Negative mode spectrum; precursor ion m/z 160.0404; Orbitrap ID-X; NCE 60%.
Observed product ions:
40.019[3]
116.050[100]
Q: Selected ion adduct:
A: [M-H]-
Q: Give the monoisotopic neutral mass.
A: 161.0477
Q: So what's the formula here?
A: C9H7NO2
Q: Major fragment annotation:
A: 116.050 C8H6N-
Q: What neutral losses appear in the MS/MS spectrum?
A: CO2 (carbon dioxide) to 116.050
Q: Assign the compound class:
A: Indoles and derivatives / Indolecarboxylic acids and derivatives
Q: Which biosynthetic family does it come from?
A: Alkaloids > Tryptophan alkaloids
Q: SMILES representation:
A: O=C(O)c1cc2ccccc2[nH]1
Q: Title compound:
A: Indole-2-carboxylic acid
